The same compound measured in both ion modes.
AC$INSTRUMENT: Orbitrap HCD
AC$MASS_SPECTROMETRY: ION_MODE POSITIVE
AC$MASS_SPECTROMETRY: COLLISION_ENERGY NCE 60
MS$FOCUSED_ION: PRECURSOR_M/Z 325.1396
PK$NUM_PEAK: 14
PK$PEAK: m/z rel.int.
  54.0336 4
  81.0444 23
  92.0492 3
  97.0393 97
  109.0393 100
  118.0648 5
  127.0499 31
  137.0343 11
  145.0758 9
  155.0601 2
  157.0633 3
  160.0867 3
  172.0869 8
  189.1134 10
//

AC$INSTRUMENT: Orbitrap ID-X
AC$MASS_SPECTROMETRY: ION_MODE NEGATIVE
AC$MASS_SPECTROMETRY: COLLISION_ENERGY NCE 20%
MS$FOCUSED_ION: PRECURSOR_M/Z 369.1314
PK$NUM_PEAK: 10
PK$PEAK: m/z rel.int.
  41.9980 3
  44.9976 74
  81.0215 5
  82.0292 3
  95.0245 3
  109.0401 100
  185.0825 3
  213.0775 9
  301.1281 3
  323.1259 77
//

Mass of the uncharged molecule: 324.1323 from 325.1396 as [M+H]+; 324.1332 from 369.1314 as [M+HCOO]-.
Question: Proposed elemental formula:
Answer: C16H16N6O2
Question: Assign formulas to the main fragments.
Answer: from the [M+H]+ precursor, 189.1134 C10H13N4+; 137.0343 C6H5N2O2+; 109.0393 C5H5N2O+; 97.0393 C4H5N2O+; 81.0444 C4H5N2+
Question: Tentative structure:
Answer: n1(CC(=O)NCc2cncc(-c3ccnn3C)c2)ncccc1=O
